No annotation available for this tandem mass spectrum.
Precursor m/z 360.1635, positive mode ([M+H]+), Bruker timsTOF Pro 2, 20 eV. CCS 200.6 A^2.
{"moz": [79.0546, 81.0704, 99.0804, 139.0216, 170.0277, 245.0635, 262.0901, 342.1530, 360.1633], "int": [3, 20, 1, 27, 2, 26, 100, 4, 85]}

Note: [M+H]+ assumed; M = 360.1635 - 1.0073 = 359.1562 Da.
formula_candidates=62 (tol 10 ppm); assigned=C20H25NO3S; error=+2.0 ppm; rdbe=9
Fragment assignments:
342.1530 C20H24NO2S+, loss of water (H2O)
262.0901 C14H16NO2S+, loss of C6H10O
245.0635 C14H13O2S+, loss of C6H13NO
139.0216 C7H7OS+, loss of C13H19NO2
81.0704 C6H9+, loss of C14H17NO3S
Bond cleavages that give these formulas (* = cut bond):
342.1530 *C1CC(NCc2ccc(S(=O)(=O)c3ccc(C)cc3)cc2)C1(C)C
262.0901 *NCc1ccc(S(=O)(=O)c2ccc(C)cc2)cc1
245.0635 *Cc1ccc(S(=O)(=O)c2ccc(C)cc2)cc1
81.0704 *C1CC(*)C1(C)C
Spectrum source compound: Cc1ccc(S(=O)(=O)c2ccc(CNC3CC(O)C3(C)C)cc2)cc1, C20H25NO3S.
